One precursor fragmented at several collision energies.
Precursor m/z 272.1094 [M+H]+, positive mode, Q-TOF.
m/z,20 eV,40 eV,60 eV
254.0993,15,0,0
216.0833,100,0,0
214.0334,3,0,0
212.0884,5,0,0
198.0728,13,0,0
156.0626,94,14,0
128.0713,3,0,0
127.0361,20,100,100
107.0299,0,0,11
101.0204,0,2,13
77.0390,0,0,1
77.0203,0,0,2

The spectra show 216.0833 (C10H12F2NO2+) as the strongest signal at low energy, with 127.0361 (C7H5F2+) taking its place at high energy.
FORMULA	C13H15F2NO3
SMILES	CCC(=O)N(CCC(=O)O)Cc1cccc(F)c1F
NAME	3-{N-[(2,3-difluorophenyl)methyl]propanamido}propanoic acid
